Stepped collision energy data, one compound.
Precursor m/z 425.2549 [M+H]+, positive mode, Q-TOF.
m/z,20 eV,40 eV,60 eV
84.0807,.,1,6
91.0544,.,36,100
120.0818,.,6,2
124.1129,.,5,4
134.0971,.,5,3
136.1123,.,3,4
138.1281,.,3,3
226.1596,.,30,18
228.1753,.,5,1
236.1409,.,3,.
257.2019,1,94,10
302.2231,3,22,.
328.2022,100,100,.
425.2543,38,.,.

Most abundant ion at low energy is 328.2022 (C19H26N3O2+); at high energy it is 91.0544 (C7H7+).
{"formula": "C24H32N4O3", "smiles": "O=C(CN1CCCC1C1CCN(Cc2ccccc2)CC1)NC(=O)NCc1ccco1"}
